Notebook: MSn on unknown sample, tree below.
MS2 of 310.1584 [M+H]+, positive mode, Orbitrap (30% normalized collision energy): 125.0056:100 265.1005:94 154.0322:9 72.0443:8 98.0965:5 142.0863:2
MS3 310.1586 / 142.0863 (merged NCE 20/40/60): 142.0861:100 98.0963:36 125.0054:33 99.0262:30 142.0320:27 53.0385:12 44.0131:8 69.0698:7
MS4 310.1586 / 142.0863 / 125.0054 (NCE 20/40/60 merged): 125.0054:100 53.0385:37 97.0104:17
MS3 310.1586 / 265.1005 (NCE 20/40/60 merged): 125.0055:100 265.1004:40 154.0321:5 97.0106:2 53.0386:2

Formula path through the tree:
C15H24N3O2S+, minus C2H7N gives C13H17N2O2S+
Q: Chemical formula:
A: C15H23N3O2S
Q: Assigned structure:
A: Cc1csc(C(=O)NCC2CCN(C(=O)N(C)C)CC2)c1
